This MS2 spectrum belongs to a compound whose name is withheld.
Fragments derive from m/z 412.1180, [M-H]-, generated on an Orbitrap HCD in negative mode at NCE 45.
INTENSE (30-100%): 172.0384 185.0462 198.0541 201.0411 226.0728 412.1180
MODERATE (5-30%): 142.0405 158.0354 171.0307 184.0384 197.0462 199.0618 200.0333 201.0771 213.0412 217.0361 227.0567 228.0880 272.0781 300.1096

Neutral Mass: 413.1255
Precursor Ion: C20H19ClN5O3-
Fragments: 226.0728 C11H8N5O-; 201.0411 C9H5N4O2-; 199.0618 C10H7N4O-; 185.0462 C9H5N4O-; 171.0307 C8H3N4O-
Formula: C20H20ClN5O3
Smiles: CC(c1ccccc1Cl)N1CCN(c2cc3nc[nH]c(=O)c3cc2[N+](=O)[O-])CC1
